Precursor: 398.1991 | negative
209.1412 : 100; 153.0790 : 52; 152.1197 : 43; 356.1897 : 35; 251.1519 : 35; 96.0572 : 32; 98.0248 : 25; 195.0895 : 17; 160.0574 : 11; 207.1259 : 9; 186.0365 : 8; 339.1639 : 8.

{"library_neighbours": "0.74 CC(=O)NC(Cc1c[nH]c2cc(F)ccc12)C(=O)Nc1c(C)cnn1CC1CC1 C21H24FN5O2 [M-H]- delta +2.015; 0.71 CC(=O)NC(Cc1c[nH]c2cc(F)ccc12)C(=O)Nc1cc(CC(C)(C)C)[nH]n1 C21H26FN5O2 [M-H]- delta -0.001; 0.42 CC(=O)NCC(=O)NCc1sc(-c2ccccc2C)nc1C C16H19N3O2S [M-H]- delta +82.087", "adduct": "[M-H]-", "candidate_formulas": "C14H34N5O4PS (-1.3 ppm), C21H26FN5O2 (-1.7 ppm), C18H27F2N5O3 (-4.6 ppm), C13H33N7O3S2 (-5.6 ppm); 58 CHNOPSFCl formulas within 10 ppm", "formula": "C21H26FN5O2", "precursor_ion": "C21H25FN5O2-", "fragments": "356.1897 C19H23FN5O-, 209.1412 C10H17N4O-, 152.1197 C8H14N3-", "neutral_losses": "C2H2O (ketene) to 356.1897", "smiles": "CC(=O)NC(Cc1c[nH]c2cc(F)ccc12)C(=O)Nc1cc(C)nn1C(C)(C)C", "name": "N-(1-tert-butyl-3-methyl-1H-pyrazol-5-yl)-2-acetamido-3-(6-fluoro-1H-indol-3-yl)propanamide", "instrument": "Bruker timsTOF Pro 2", "collision_energy": "40 eV", "ccs": "197.0"}
